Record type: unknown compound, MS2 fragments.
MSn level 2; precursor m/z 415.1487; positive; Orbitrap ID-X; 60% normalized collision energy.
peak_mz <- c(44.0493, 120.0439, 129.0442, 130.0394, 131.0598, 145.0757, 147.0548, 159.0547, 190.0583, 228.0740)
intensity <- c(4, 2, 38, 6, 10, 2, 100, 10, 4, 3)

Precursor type [M+H]+; M(neutral) = 415.1487 - 1.0073 = 414.1414 Da.
My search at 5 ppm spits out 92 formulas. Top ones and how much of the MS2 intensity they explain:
C20H17F3N6O -0.4 ppm, 100%
C15H23N6O6P -0.6 ppm, 100%
C14H19FN8O6 +0.6 ppm, 100%
C16H23ClN6O5 -1.0 ppm, 100%
C15H23FN8OS2 -1.5 ppm, 100%
While C20H17F3N6O and C15H23N6O6P explain an equal share of the peaks, the assignment goes to C20H17F3N6O (-0.4 ppm, RDBE 14).
Fragments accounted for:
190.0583 C7H7F3N3+, loss of C13H11N3O
159.0547 C9H7N2O+, loss of C11H11F3N4
131.0598 C8H7N2+, loss of C12H11F3N4O
129.0442 C8H5N2+, loss of C12H13F3N4O
44.0493 C2H6N+, loss of C18H12F3N5O
Structural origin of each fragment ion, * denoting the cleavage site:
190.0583 *CN(C*)c1nccc(C(F)(F)F)n1
159.0547 *C(=O)c1cnc2ccccc2n1
131.0598 *c1cnc2ccccc2n1
129.0442 *c1cnc2ccccc2n1
Identified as O=C(c1cnc2ccccc2n1)N1CC2CN(c3nccc(C(F)(F)F)n3)CC2C1 (molecular formula C20H17F3N6O).
